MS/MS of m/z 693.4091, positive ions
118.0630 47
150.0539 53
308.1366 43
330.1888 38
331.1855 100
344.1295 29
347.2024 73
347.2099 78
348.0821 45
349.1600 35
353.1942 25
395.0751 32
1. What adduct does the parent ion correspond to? [2M+H]+
2. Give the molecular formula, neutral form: C18H26N4O3
3. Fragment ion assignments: 118.0630 C3H8N3O2+
4. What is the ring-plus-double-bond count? 8
5. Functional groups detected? amide, urea, benzene ring
6. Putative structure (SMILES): O=C(N)C(NC(=O)NCC1(c2ccccc2C)CCCCC1)C(N)=O
7. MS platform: Bruker timsTOF Pro 2
8. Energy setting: 20/40/60 eV combined
9. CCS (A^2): 252.5
